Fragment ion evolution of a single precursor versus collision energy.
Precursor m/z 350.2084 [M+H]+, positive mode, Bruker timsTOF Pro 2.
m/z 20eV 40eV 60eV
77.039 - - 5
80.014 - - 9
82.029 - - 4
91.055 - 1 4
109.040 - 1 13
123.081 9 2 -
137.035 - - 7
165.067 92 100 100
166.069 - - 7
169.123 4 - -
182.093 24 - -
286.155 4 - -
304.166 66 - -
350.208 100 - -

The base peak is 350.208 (C18H28N3O4+) when the collision energy is low and 165.067 (C8H9N2O2+) when it is high.
FRAGMENTS	304.166 C16H22N3O3+; 182.093 C8H12N3O2+; 165.067 C8H9N2O2+; 109.040 C5H5N2O+
FORMULA	C18H27N3O4
SMILES	C1CC2(CCO1)C(NC(=O)c1nn3c(c1C)OCCC3)CC2OCC
